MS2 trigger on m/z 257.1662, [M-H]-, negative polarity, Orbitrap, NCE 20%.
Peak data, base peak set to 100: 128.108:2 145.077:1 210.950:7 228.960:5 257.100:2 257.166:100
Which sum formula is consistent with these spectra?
C16H22N2O
Structure, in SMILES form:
Cc1[nH]c2ccccc2c1NC(=O)CCC(C)(C)C
